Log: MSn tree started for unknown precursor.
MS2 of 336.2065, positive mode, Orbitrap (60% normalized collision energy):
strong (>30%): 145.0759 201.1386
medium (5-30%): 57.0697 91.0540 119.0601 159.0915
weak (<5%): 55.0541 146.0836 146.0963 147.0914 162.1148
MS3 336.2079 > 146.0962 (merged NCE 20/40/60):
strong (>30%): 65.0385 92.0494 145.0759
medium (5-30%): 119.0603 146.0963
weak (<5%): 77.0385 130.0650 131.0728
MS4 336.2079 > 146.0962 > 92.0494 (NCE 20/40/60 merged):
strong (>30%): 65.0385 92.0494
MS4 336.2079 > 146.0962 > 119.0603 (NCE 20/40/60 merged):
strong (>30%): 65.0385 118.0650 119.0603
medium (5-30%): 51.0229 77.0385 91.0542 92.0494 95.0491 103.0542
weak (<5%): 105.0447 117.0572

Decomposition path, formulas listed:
C21H26N3O+ -(C11H14N2O)-> C10H12N+ -(C4H6)-> C6H6N+
Adduct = [M+H]+
Formula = C21H25N3O
Smiles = CC(C)Cn1c(C(C)NC(=O)Cc2ccccc2)nc2ccccc21
